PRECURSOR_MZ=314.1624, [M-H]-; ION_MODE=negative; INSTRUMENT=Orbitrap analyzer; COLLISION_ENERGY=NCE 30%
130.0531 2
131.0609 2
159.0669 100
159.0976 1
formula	C16H21N5O2
smiles	COCCC1(CNC(=O)Nc2cccc(-n3ccnn3)c2)CC1
